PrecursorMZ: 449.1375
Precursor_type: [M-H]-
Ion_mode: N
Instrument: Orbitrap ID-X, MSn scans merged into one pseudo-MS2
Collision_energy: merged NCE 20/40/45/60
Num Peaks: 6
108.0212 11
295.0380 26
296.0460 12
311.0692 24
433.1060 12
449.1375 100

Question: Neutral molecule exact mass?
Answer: 450.1459
Question: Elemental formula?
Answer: C24H23ClN4O3
Question: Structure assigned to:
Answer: HhAntag
Question: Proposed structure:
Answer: C(=O)(Nc1ccc(Cl)c(-c2nc3ccc(N(C)C)cc3[nH]2)c1)c1cc(OC)cc(OC)c1
